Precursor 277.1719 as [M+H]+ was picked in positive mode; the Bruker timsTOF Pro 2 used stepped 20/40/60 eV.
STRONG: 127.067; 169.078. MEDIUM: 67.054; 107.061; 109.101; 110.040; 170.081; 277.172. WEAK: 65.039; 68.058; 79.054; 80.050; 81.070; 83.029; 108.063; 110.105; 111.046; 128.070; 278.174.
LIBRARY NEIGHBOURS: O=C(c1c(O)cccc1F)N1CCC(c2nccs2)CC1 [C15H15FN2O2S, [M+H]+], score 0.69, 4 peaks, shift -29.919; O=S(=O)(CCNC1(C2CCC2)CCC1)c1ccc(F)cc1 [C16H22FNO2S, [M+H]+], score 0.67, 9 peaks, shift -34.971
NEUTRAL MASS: 276.1638
FORMULA: C16H21FN2O
PRECURSOR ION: C16H22FN2O+
FRAGMENTS: 169.078 C8H10FN2O+; 127.067 C6H8FN2+; 107.061 C6H7N2+
SMILES: CC(=O)Nc1cc(NC2CCC3CCCC32)ccc1F
